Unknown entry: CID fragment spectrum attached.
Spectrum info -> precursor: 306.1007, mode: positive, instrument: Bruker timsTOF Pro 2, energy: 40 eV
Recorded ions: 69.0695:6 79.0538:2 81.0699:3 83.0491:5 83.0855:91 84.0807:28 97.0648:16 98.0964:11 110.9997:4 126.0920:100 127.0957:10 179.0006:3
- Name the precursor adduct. [M+H]+
- Give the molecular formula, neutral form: C15H16ClN3O2
- Proposed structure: CC1CCN(C(=O)c2nc(-c3cccc(Cl)c3)no2)CC1
